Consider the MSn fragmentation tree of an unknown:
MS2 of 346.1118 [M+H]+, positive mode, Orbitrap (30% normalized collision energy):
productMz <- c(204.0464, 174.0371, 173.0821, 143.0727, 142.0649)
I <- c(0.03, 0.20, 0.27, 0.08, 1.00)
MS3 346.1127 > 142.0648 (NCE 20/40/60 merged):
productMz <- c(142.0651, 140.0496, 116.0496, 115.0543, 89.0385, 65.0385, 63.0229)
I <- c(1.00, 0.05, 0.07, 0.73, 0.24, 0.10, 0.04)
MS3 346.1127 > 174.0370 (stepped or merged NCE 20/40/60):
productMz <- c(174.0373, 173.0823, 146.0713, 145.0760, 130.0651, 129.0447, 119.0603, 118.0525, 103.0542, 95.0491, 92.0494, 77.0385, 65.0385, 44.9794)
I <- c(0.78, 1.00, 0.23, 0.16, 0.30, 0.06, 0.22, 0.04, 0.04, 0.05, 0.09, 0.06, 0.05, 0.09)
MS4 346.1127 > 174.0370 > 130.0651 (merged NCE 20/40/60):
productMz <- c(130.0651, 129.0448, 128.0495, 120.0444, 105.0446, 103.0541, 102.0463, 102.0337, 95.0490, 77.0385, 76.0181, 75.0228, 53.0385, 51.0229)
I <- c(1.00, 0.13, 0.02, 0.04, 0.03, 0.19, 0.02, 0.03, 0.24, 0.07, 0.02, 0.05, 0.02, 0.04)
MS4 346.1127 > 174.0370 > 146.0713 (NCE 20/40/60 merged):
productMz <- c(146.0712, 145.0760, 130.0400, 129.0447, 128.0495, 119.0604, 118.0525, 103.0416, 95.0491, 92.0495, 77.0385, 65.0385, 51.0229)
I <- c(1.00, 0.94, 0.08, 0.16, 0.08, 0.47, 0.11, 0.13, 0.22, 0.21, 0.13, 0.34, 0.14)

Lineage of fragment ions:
C19H16N5S+ -(C9H8N4S)-> C10H8N+
C19H16N5S+ -(C9H8N4)-> C10H8NS+ -(CS)-> C9H8N+
formula: C19H15N5S
smiles: c1ccc2ncc(CSc3nnc4n(C)c5ccccc5n34)cc2c1
